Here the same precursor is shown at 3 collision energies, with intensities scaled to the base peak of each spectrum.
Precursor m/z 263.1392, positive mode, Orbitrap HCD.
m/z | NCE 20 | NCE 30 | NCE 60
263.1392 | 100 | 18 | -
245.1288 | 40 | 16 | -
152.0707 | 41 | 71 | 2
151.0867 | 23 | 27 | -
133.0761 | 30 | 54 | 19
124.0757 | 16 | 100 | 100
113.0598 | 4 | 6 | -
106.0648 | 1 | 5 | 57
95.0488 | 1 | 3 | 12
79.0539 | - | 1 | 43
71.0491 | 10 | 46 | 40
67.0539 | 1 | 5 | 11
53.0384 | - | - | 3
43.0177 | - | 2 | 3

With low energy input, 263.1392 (C14H19N2O3+) is the prominent product ion; with high energy input, 124.0757 (C7H10NO+) is.
ADDUCT	[M+H]+
FRAGMENTS	245.1288 C14H17N2O2+; 151.0867 C8H11N2O+; 133.0761 C8H9N2+; 124.0757 C7H10NO+; 106.0648 C7H8N+; 95.0488 C6H7O+; 79.0539 C6H7+; 71.0491 C4H7O+
FORMULA	C14H18N2O3
SMILES	Cc1cc(C)nc(C(=O)NC2CC(CC(=O)O)C2)c1
